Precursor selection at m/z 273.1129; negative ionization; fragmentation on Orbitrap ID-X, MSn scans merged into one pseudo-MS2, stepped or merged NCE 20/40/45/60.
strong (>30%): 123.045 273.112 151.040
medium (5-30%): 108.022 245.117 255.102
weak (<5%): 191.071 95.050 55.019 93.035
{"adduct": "[M-H]-", "formula": "C16H18O4", "class": "Organooxygen compounds / Carbonyl compounds", "groups": "ketone", "smiles": "CC1=C(O)C(=O)C23CC(=O)CCC2C=CC(C)C3C1=O"}
